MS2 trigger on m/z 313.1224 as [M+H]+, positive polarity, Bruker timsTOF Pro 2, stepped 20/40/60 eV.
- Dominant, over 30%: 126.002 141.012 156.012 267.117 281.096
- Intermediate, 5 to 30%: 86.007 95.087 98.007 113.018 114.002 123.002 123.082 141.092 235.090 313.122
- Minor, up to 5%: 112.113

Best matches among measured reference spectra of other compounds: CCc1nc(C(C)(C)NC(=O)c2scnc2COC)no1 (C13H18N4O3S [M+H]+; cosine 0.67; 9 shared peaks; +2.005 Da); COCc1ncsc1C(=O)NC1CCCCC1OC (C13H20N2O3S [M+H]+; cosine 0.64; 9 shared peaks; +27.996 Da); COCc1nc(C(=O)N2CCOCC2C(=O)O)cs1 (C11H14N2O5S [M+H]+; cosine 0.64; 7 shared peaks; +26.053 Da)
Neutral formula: C14H20N2O4S
Which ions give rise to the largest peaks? 281.096 C13H17N2O3S+; 267.117 C13H19N2O2S+; 156.012 C6H6NO2S+; 141.012 C5H5N2OS+; 126.002 C5H4NOS+
Can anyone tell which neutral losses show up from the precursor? CH4O (methanol) to 281.096, CH2O2 (formic acid (or H2O + CO)) to 267.117
Calc. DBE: 6
Functional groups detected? carboxylic acid; amide; methoxy; thiazole
Tentative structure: COCc1ncsc1C(=O)NC1(C(=O)O)CCCCCC1
